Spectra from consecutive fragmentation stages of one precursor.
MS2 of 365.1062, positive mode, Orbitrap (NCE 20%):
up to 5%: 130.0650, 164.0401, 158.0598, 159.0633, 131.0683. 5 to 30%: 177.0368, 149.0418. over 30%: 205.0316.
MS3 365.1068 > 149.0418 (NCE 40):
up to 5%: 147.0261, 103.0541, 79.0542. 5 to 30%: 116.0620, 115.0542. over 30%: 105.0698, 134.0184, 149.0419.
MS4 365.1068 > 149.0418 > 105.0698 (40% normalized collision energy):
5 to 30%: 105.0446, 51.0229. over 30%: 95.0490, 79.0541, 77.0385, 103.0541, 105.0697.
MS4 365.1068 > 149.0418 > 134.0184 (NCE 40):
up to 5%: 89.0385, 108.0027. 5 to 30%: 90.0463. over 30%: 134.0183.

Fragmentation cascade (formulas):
C19H17N4O2S+ -(C10H8N4O2)-> C9H9S+ -(CS)-> C8H9+
C19H17N4O2S+ -(C10H8N4O2)-> C9H9S+ -(CH3)-> C8H6S+
How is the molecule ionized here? [M+H]+. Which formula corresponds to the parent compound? C19H16N4O2S. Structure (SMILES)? Cc1ccc(-n2nnnc2SCc2cc(=O)oc3cc(C)ccc23)cc1.
